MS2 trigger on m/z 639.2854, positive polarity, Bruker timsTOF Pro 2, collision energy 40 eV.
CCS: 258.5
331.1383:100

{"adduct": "[2M+Na]+", "neutral_mass": "308.1485", "formula": "C14H20N4O4"}
